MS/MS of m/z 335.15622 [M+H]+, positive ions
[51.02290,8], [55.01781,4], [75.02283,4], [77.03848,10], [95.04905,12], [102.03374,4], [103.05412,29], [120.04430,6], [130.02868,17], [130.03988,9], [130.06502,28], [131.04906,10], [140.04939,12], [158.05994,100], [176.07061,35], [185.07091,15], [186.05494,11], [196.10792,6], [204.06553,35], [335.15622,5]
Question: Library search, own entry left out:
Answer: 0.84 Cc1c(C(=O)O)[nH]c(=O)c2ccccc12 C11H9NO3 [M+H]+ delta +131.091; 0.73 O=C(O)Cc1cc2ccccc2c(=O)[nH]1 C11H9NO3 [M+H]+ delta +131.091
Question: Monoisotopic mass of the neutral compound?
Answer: 334.1493
Question: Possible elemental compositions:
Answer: C8H18F4N8O2 (+0.2 ppm), C23H23Cl (+0.3 ppm), C18H20F2N2O2 (-1.0 ppm), C21H19FN2O (+2.4 ppm), C13H20F6N2O (+2.9 ppm); 26 CHNOPSFCl formulas within 5 ppm
Question: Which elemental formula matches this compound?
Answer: C18H20F2N2O2
Question: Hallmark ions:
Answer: 77.03848 = phenyl
Question: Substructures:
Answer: amide, benzene ring, pyridine
Question: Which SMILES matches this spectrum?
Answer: Cc1c(C(=O)NC2CCC(C(F)F)CC2)[nH]c(=O)c2ccccc12
Question: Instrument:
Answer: Orbitrap ID-X, MSn scans merged into one pseudo-MS2
Question: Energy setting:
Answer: NCE 20/30/40/60 merged
